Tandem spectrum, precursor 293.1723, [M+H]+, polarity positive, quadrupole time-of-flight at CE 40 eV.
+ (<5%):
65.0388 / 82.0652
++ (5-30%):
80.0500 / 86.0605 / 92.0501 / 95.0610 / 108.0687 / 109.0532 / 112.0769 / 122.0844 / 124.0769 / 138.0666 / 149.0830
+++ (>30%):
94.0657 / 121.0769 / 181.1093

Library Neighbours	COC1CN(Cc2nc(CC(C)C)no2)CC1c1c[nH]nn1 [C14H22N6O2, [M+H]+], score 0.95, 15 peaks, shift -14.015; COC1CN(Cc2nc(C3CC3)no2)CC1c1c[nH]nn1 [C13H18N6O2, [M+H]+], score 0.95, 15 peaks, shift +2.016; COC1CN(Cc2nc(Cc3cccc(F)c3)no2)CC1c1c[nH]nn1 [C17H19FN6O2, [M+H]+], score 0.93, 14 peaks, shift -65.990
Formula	C13H20N6O2
Fragments	181.1093 C8H13N4O+; 94.0657 C6H8N+; 92.0501 C6H6N+
Groups	methoxy; tertiary amine; pyrrolidine
Smiles	CCCc1noc(CN2CC(OC)C(c3c[nH]nn3)C2)n1
